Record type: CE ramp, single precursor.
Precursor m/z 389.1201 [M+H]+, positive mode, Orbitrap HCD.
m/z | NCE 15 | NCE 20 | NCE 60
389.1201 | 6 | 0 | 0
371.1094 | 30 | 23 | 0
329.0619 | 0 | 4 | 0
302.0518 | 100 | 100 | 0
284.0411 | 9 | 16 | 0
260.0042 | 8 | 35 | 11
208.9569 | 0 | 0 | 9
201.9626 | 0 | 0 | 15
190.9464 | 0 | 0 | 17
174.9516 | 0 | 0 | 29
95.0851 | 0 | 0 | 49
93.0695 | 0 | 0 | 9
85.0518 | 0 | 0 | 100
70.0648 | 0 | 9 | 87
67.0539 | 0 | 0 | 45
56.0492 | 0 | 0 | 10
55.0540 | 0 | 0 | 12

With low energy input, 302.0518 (C12H16NO4S2+) is the prominent product ion; with high energy input, 85.0518 (C4H7NO+) is.
State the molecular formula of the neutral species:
C16H24N2O5S2
In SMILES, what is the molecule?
CC(O)CC1CCCN1C(=O)c1sccc1S(=O)(=O)N1CCOCC1
